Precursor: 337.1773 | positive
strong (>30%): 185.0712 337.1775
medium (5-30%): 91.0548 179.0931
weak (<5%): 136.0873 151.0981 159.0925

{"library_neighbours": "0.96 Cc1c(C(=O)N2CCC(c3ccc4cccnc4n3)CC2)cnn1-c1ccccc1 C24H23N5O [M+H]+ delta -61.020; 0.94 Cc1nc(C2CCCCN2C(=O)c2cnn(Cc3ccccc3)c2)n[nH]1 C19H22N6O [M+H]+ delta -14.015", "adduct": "[M+H]+", "candidate_formulas": "C20H23F3O (-0.2 ppm), C18H20N6O (+0.5 ppm), C17H24N2O5 (+4.5 ppm), C11H25N6O4P (+7.5 ppm); 41 CHNOPSFCl formulas within 10 ppm", "formula": "C18H20N6O", "fragments": "185.0712 C11H9N2O+; 179.0931 C8H11N4O+; 91.0548 C7H7+", "diagnostic_ions": "91.0548 = benzyl/tropylium", "groups": "amide, benzene ring, pyrrolidine, pyrazole", "smiles": "Cc1nc(C2CCN(C(=O)c3cnn(Cc4ccccc4)c3)C2)n[nH]1", "instrument": "Bruker timsTOF Pro 2", "collision_energy": "20 eV", "ccs": "186.3"}
